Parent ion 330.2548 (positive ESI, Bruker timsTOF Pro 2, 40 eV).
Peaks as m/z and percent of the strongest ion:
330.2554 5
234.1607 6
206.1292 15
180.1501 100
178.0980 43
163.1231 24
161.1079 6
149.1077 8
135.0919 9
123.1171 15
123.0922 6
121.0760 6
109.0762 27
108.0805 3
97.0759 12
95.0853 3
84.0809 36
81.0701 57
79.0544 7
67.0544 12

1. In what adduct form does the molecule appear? [M+H]+
2. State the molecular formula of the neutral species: C20H31N3O
3. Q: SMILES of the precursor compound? C1CN(C(=O)C2CCC3(CCC3)CC2)CCC1c1cnn(CC)c1
